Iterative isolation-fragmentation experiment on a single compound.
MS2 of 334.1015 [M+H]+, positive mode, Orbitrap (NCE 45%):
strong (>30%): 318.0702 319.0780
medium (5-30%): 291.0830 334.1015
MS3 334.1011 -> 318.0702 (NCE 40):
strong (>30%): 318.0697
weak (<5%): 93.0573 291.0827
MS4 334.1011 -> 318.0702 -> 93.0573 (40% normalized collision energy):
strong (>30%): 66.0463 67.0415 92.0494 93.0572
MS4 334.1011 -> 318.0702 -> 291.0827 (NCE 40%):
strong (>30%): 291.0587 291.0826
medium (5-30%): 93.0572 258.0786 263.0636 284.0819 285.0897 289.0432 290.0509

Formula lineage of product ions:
C19H16N3OS+ -(CH4)-> C18H12N3OS+ -(C12H5N2OS)-> C6H7N+
FORMULA: C19H15N3OS
SMILES: COc1ccccc1-c1ccc(C#N)c(SCc2ccncc2)n1
